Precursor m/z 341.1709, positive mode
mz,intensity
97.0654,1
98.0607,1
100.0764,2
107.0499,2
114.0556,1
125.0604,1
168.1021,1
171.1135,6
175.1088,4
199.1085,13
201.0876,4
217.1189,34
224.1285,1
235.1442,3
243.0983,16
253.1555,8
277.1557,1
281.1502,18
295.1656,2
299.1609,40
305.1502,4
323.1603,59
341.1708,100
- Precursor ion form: [M+H]+
- exact_mass_neutral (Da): 340.1634
- Proposed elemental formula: C16H24N2O6
- Label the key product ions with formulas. 323.1603 C16H23N2O5+; 299.1609 C14H23N2O5+; 281.1502 C14H21N2O4+; 243.0983 C10H15N2O5+; 217.1189 C9H17N2O4+
- Can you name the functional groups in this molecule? carboxylic acid; amide; morpholine
- Identify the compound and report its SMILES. CC(=O)N(CC(=O)O)CC1CN(C(=O)C2CC3CCC2O3)CCO1
- Instrument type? Bruker timsTOF Pro 2
- Collision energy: 20 eV
- CCS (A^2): 176.3
